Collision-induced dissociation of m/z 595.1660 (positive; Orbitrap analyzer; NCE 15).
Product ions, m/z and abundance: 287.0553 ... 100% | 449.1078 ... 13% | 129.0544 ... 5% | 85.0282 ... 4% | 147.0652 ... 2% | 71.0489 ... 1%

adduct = [M+H]+
neutral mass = 594.1585
formula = C27H30O15
fragments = 449.1078 C21H21O11+, 287.0553 C15H11O6+, 129.0544 C6H9O3+, 85.0282 C4H5O2+
class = Flavonoids / Flavonoid glycosides
np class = Shikimates and Phenylpropanoids > Flavonoids > Flavonols
smiles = CC1OC(OCC2OC(Oc3c(-c4ccc(O)cc4)oc4cc(O)cc(O)c4c3=O)C(O)C(O)C2O)C(O)C(O)C1O
reported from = Ginkgo biloba, Camellia sinensis, Prunus avium and others
